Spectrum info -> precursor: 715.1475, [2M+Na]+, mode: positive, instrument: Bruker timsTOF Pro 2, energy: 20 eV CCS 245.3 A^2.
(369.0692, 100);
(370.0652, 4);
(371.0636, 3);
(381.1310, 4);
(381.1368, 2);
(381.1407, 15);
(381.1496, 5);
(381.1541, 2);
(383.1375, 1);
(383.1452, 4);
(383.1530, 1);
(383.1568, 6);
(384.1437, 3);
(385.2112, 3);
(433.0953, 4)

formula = C17H15FN2O3S
